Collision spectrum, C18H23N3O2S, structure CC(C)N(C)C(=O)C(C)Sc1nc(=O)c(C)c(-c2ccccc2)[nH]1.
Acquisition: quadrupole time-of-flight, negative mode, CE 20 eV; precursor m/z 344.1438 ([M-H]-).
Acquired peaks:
strong (>30%): 271.055 [C14H11N2O2S-] 344.144 [C18H22N3O2S-]
medium (5-30%): 217.044 [C11H9N2OS-]
weak (<5%): 243.060 [C13H11N2OS-]
Ion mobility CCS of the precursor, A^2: 189.4
